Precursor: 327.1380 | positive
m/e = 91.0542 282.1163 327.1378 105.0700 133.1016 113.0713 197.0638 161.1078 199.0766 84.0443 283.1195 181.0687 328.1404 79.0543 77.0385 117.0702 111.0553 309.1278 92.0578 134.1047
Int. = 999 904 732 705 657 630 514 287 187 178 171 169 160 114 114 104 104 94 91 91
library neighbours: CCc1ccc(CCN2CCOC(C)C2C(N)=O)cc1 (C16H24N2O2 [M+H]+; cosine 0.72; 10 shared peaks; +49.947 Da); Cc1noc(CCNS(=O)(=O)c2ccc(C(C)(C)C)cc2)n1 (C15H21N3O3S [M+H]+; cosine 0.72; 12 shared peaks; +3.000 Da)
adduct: [M+H]+
candidate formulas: C15H22N2O4S (+2.1 ppm), C14H25Cl2FN2O (-6.4 ppm), C12H26N2O4S2 (-8.2 ppm); 53 CHNOPSFCl formulas within 10 ppm
formula: C15H22N2O4S
groups: amide, alcohol, sulfonamide, benzene ring, pyrrolidine
smiles: CCC(C)c1ccc(S(=O)(=O)N2CCC(O)(C(N)=O)C2)cc1
name: 1-[4-(butan-2-yl)benzenesulfonyl]-3-hydroxypyrrolidine-3-carboxamide
instrument: Bruker timsTOF Pro 2
collision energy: 20/40/60 eV combined
ccs: 177.1
